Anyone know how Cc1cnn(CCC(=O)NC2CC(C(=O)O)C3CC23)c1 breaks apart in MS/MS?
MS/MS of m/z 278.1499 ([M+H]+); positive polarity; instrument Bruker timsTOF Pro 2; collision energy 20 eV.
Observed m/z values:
278.150 | 37; 196.097 | 67; 178.087 | 32; 150.092 | 9; 137.071 | 100; 136.087 | 3; 125.060 | 5; 97.065 | 3; 83.061 | 10; 79.055 | 6; 72.045 | 11
